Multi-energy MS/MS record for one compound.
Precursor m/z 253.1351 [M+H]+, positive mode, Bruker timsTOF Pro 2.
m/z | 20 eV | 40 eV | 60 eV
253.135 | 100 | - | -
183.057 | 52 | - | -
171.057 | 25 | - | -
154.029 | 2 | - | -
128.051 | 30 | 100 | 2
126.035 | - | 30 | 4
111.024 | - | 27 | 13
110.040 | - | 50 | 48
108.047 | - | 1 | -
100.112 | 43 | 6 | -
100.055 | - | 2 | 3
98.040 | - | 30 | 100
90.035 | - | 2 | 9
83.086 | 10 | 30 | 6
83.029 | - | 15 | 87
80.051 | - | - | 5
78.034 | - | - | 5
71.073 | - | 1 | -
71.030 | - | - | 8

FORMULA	C13H17FN2O2
SMILES	CC(C)C(C)(O)CNc1nc2ccc(F)cc2o1
